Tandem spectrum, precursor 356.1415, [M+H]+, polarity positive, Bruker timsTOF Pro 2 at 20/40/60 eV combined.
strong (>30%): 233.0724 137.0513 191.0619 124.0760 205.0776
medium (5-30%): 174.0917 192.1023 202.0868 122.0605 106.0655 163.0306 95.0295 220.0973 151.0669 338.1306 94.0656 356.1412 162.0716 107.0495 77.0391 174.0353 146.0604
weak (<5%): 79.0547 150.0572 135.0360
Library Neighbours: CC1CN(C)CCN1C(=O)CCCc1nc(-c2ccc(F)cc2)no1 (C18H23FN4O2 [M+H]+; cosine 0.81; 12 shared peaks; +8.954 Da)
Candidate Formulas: C19H18FN3O3 (+2.8 ppm), C14H24F3N3S2 (-6.1 ppm), C13H23F2N3O4S (-9.9 ppm); 72 CHNOPSFCl formulas within 10 ppm
Formula: C19H18FN3O3
Groups: amide; phenol; benzene ring; aryl fluoride
Smiles: Cc1ccc(NC(=O)CCCc2nc(-c3ccc(F)cc3)no2)c(O)c1
